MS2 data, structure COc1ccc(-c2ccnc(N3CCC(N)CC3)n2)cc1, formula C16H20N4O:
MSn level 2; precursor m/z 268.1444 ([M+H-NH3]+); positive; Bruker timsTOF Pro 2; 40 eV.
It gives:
{"mz": [121.0649, 133.0653, 142.0530, 158.0598, 170.0476, 171.0793, 185.0713, 187.0856, 197.0944, 199.0742, 214.0979, 225.0895, 225.1257, 240.1133, 253.1205, 268.1441], "ab": [7, 4, 5, 9, 5, 14, 52, 6, 9, 20, 100, 11, 4, 24, 4, 4]}
Collision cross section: 163.0
